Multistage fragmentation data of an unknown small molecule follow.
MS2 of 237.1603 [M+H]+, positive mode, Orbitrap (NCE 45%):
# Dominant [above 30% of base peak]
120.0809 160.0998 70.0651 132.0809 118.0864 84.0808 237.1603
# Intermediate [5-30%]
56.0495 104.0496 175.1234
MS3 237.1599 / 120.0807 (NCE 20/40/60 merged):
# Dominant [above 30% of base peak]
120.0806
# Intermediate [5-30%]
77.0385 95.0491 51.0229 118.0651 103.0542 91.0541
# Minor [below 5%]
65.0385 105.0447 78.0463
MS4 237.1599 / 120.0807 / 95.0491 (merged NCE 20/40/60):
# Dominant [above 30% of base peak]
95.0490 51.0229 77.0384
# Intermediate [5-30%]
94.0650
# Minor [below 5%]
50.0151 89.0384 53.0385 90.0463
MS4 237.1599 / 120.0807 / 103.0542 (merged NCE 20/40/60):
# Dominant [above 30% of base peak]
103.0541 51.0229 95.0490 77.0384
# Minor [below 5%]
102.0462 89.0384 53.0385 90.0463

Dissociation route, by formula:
C13H21N2O2+, minus C5H11NO2 gives C8H10N+, minus H3N gives C8H7+
Question: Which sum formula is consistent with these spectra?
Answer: C13H20N2O2
Question: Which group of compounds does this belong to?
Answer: Organoheterocyclic compounds > Diazinanes > Piperazines
Question: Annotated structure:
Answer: OCC(O)CN1CCN(c2ccccc2)CC1
